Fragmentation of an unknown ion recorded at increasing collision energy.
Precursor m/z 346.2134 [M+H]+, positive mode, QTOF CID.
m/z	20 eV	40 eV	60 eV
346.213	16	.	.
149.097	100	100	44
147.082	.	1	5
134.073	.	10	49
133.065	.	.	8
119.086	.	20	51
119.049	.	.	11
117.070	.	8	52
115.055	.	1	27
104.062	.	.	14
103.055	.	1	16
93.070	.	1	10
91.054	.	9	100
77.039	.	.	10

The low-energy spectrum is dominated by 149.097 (C10H13O+), the high-energy spectrum by 91.054 (C7H7+).
Question: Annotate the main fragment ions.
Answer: 149.097 C10H13O+, 134.073 C7H8N3+, 119.086 C9H11+, 119.049 C8H7O+, 117.070 C9H9+, 115.055 C9H7+, 104.062 C8H8+, 103.055 C8H7+
Question: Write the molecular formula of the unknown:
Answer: C19H27N3O3
Question: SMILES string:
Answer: CCc1cc(OC)ccc1CN1CC(N2CC(C(=O)NC)CC2=O)C1
